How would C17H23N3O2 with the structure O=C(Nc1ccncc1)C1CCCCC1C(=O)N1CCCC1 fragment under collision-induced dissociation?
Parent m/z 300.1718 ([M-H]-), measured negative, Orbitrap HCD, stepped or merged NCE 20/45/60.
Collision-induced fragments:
30-100%: m/z 93.0457,201.1035,300.1712
5-30%: m/z 41.9983,173.0722,229.0978
0-5%: m/z 67.0189,135.0451
